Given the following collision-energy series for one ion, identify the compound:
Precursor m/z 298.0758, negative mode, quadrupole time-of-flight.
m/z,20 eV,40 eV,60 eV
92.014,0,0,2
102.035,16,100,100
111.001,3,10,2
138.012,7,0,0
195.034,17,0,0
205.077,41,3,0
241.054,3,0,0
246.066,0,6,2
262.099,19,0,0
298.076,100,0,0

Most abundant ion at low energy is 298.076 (C16H13ClN3O-); at high energy it is 102.035 (C7H4N-).
{"adduct": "[M-H]-", "fragments": "262.099 C16H12N3O-, 205.077 C14H9N2-, 195.034 C9H8ClN2O-, 111.001 C6H4Cl-, 102.035 C7H4N-", "formula": "C16H14ClN3O", "smiles": "N(Cc1ccc(C#N)cc1)c1ccc(C(=O)NC)c(Cl)c1"}
